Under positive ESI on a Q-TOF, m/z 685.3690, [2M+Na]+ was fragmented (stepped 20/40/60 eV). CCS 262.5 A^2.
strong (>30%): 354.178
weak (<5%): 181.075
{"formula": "C18H25N3O3", "smiles": "CC1CN(CC(=O)Nc2ccccc2N2CCCC2=O)CCCO1"}
